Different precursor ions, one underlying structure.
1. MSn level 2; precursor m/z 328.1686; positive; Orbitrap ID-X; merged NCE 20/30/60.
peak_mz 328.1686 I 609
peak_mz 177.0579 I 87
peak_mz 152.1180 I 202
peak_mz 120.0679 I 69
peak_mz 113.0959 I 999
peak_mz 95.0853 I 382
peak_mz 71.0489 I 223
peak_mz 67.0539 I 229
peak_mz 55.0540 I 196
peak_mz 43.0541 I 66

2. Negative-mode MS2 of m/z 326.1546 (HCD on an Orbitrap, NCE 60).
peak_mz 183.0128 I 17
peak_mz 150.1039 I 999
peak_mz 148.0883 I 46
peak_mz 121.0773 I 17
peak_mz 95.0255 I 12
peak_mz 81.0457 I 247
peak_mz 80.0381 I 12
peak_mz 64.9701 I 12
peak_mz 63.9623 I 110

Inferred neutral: 327.1613 from 328.1686 as [M+H]+, 327.1619 from 326.1546 as [M-H]-
formula	C15H25N3O3S
fragments	from the [M-H]- precursor, 150.1039 C8H12N3-, 148.0883 C8H10N3-, 81.0457 C4H5N2-, 63.9623 O2S-
smiles	O=S(=O)(CCC1CCCOC1)N1CCCC(c2ccn[nH]2)C1
